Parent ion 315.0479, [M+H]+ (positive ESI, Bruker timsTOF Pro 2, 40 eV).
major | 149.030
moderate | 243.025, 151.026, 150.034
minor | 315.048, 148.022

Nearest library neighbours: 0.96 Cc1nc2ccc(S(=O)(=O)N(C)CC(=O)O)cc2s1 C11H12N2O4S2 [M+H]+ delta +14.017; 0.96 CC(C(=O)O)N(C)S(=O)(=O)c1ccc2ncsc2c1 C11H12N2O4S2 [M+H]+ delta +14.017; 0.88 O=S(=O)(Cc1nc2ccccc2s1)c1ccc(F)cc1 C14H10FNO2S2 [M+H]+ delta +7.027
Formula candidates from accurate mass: C11H12FN4O2PS (+1.2 ppm), C14H16Cl2N2S (-1.6 ppm), C12H14N2O4S2 (+3.6 ppm), C17H8F2O4 (+5.0 ppm), C9H10N6O5S (-8.6 ppm); 87 CHNOPSFCl formulas within 10 ppm
Q: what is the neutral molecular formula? C12H14N2O4S2
Annotate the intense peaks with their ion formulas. 243.025 C9H11N2O2S2+, 149.030 C8H7NS+, 148.022 C8H6NS+
Structure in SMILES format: Cc1nc2ccc(S(=O)(=O)N(C)C(C)C(=O)O)cc2s1
